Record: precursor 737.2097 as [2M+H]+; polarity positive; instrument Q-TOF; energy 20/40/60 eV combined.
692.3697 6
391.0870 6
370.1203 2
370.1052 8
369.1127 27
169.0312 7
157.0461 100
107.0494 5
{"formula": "C17H18F2N2O3S", "diagnostic_ions": "107.0494 = hydroxybenzyl", "groups": "aniline nitrogen, sulfonamide, benzene ring", "smiles": "NS(=O)(=O)c1ccc2c(c1)N(Cc1ccc(OC(F)F)cc1)CCC2"}
